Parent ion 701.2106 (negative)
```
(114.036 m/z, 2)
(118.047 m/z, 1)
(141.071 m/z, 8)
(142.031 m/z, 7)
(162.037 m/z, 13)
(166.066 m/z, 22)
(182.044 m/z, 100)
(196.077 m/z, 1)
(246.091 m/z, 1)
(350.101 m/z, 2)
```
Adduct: [2M-H]-
Neutral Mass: 351.1082
Formula: C18H16F3NO3
Fragments: 182.044 C6H7F3NO2-, 166.066 C12H8N-, 162.037 C6H6F2NO2-, 142.031 C6H5FNO2-, 141.071 C11H9-
Smiles: O=C(O)C1CN(C(=O)Cc2cccc3ccccc23)CC1C(F)(F)F
Instrument: Bruker timsTOF Pro 2
Collision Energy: 60 eV
Ccs: 243.4
